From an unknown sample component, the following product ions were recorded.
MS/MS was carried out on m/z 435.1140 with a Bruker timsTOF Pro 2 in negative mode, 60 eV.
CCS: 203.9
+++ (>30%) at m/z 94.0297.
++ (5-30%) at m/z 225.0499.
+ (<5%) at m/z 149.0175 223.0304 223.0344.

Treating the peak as [M+HCOO]- leaves a neutral of 435.1140 - 44.9982 = 390.1158 Da.
Elemental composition C21H18N4O2S (+1.9 ppm, RDBE 15), picked from 158 formulas within 10 ppm.
Formulas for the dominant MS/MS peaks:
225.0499 C13H9N2S-, loss of C9H10N2O4
149.0175 C7H5N2S-, loss of C15H14N2O4
94.0297 C5H4NO-, loss of C17H15N3O3S
Give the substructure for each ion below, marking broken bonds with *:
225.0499 *c1cn(-c2ccccc2)nc1-c1cccs1
149.0175 *c1cn(*)nc1-c1cccs1
94.0297 *n1ccccc1=O
Pretty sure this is N-[2-(2-oxo-1,2-dihydropyridin-1-yl)ethyl]-1-phenyl-3-(thiophen-2-yl)-1H-pyrazole-4-carboxamide, C21H18N4O2S, SMILES O=C(NCCn1ccccc1=O)c1cn(-c2ccccc2)nc1-c1cccs1.
